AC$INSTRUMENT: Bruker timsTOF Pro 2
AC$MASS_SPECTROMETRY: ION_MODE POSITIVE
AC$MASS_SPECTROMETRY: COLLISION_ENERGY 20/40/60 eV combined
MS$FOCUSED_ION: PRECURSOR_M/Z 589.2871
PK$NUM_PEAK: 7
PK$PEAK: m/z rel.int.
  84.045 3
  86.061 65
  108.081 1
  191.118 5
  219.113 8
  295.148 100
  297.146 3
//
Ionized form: [2M+H]+
Top-ranked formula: C15H22N2O2S
What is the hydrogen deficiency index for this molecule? 6
Groups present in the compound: amide, secondary amine, thioether, benzene ring, morpholine
Deduced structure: CC(C)SCc1cccc(NC(=O)C2COCCN2)c1
